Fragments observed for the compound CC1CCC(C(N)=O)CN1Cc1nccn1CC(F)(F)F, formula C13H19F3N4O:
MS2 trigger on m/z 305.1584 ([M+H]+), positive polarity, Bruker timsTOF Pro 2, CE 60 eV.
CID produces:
MAJOR:
81.070, 98.097, 109.065, 112.076, 126.092, 138.092, 155.119
MODERATE:
70.065, 77.039, 79.055, 82.066, 83.086, 95.050, 110.097, 127.087, 163.049
Ion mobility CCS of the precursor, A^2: 161.0
